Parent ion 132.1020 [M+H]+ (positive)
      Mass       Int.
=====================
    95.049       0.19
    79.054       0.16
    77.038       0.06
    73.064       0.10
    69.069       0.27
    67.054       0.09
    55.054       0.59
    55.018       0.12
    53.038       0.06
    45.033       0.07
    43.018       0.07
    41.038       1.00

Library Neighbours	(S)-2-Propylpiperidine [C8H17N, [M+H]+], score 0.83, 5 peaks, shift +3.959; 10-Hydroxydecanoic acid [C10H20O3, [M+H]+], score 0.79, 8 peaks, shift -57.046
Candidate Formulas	C6H13NO2 (+0.7 ppm)
Formula	C6H13NO2
Fragments	79.054 C6H7+, 69.069 C5H9+, 55.054 C4H7+, 55.018 C3H3O+, 41.038 C3H5+
Class	Lipids and lipid-like molecules > Fatty Acyls > Fatty acids and conjugates
Smiles	C(CCCCN)C(=O)O
Name	6-aminohexanoic acid
Main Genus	Arabidopsis
Instrument	Orbitrap ID-X
Collision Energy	60% (normalized)
